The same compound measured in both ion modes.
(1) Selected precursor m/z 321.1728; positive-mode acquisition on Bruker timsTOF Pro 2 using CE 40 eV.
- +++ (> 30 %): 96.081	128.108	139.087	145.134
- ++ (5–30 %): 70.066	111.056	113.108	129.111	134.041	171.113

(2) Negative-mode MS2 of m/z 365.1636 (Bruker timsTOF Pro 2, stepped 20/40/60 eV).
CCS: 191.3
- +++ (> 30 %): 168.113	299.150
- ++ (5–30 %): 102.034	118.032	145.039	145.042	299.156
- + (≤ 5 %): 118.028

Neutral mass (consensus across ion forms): 320.1655 from 321.1728 as [M+H]+; 320.1654 from 365.1636 as [M+HCOO]-
FORMULA: C16H21FN4O2
FRAGMENTS: from the [M+H]+ precursor, 171.113 C8H15N2O2+, 145.134 C7H17N2O+, 134.041 C8H5FN+, 128.108 C7H14NO+, 96.081 C6H10N+
SMILES: COCCN1CCC(NC(=O)NCc2cc(C#N)ccc2F)C1
